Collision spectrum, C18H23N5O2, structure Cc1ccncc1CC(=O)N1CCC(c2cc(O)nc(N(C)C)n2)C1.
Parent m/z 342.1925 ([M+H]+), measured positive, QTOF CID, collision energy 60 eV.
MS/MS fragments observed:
+++ (>30%)	106.0658 [C7H8N+],110.0607 [C6H8NO+],134.0610 [C8H8NO+],180.1145 [C9H14N3O+]
++ (5-30%)	77.0391 [C6H5+],79.0549,94.0653 [C6H8N+],122.0611 [C7H8NO+]
